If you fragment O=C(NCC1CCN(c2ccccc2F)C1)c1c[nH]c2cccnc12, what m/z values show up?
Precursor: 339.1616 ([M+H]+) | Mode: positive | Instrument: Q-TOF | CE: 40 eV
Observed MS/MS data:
117.046,"4"
122.041,"2" C7H5FN+
124.057,"4" C7H7FN+
145.041,"100" C8H5N2O+
147.056,"2" C8H7N2O+
150.072,"3" C9H9FN+
158.072,"6"
176.087,"6" C11H11FN+
178.104,"32" C11H13FN+
195.130,"13" C11H16FN2+
CCS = 178.0
